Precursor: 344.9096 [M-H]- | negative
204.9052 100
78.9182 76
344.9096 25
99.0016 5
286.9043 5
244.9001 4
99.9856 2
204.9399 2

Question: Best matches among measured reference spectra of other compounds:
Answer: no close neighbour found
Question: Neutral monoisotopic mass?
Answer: 345.9178
Question: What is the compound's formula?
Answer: C11H8BrClN2O2S
Question: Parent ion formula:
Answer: C11H7BrClN2O2S-
Question: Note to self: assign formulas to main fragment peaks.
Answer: 204.9052 C6H3BrClO-; 99.0016 C3H3N2S-; 78.9182 Br-
Question: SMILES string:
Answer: c1(NC(=O)COc2ccc(Cl)cc2Br)nccs1
Question: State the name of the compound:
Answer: 2-(2-bromo-4-chlorophenoxy)-N-(1,3-thiazol-2-yl)acetamide
Question: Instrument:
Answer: Orbitrap ID-X
Question: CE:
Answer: 20% (normalized)
